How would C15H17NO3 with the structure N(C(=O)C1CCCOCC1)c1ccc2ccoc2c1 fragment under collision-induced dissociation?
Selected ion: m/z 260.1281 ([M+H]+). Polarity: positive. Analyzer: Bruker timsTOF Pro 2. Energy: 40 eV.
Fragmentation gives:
[144.0449,3%] C9H6NO+, [134.0601,9%] C8H8NO+, [132.0451,100%] C8H6NO+, [109.0647,4%] C7H9O+, [106.0649,9%] C7H8N+, [104.0505,3%] C7H6N+, [99.0800,4%] C6H11O+, [83.0492,11%] C5H7O+, [81.0699,87%] C6H9+, [79.0541,32%] C6H7+, [77.0386,8%] C6H5+
Collision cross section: 159.6
